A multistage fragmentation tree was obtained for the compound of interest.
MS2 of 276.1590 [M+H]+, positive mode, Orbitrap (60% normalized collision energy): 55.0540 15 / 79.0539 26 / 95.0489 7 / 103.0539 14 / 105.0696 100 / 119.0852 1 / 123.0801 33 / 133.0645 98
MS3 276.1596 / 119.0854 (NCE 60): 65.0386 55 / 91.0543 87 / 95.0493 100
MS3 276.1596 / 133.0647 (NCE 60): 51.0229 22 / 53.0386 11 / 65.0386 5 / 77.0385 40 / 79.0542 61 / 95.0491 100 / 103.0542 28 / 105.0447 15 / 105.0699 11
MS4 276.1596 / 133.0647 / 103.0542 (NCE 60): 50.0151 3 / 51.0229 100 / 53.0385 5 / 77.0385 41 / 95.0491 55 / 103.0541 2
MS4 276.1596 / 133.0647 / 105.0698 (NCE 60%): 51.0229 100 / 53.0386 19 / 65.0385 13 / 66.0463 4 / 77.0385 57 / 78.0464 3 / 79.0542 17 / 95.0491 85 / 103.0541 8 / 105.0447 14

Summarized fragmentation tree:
C16H22NO3+, minus C7H13NO2 gives C9H9O+, minus CH2O gives C8H7+
C16H22NO3+, minus C7H13NO2 gives C9H9O+, minus CO gives C8H9+
Formula	C16H21NO3
Smiles	Cc1ccc(C(=O)N(CCC(=O)O)CC2CC2)cc1C
